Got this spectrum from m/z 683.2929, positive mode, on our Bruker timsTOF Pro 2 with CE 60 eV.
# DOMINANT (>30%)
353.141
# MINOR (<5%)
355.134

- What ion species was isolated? [2M+Na]+
- Anyone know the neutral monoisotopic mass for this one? 330.1514
- Proposed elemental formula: C17H22N4OS
- Proposed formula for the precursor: C34H44N8NaO2S2+
- RDB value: 9
